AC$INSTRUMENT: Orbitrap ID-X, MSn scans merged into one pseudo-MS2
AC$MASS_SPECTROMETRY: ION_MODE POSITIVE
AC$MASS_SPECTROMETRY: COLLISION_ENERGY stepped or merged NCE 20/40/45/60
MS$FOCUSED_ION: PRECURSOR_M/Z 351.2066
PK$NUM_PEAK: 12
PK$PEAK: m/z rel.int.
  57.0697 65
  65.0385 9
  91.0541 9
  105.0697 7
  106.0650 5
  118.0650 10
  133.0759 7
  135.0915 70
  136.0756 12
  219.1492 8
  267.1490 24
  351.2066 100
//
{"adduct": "[M+H]+", "formula": "C22H26N2O2", "rdbe": "11", "groups": "amide; benzene ring", "smiles": "Cc1cccc(CC(=O)Nc2ccc3c(c2)N(C(=O)C(C)(C)C)CC3)c1"}
